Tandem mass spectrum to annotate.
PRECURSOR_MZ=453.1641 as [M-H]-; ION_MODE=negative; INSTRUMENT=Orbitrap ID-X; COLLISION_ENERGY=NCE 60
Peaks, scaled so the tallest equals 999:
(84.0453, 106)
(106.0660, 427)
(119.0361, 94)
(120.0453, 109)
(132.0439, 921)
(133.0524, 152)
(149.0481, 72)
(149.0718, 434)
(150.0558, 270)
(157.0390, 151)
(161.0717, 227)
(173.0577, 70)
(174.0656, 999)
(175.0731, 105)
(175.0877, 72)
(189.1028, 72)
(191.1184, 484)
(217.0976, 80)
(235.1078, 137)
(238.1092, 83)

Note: [M-H]- assumed; M = 453.1641 + 1.0073 = 454.1714 Da.
Candidate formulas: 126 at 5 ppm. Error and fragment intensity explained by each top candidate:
C20H22N8O5 +0.1 ppm, 100%
C19H28FN6O2PS -0.5 ppm, 100%
C18H24F2N8O2S +0.6 ppm, 100%
Tie-break: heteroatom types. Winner C20H22N8O5 (+0.1 ppm, RDBE 14); runner-up C18H24F2N8O2S needs more element kinds.
Going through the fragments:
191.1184 C11H15N2O-, loss of C9H6N6O4
174.0656 C7H6N6-, loss of C13H15N2O5
161.0717 C9H9N2O-, loss of C11H12N6O4
157.0390 C7H3N5-, loss of C13H18N3O5
150.0558 C8H8NO2-, loss of C12H13N7O3
149.0718 C8H9N2O-, loss of C12H12N6O4
106.0660 C7H8N-, loss of C13H13N7O5
The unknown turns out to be methotrexate; its formula is C20H22N8O5 and its SMILES is CN(Cc1cnc2nc(N)nc(N)c2n1)c1ccc(C(=O)NC(CCC(=O)O)C(=O)O)cc1.
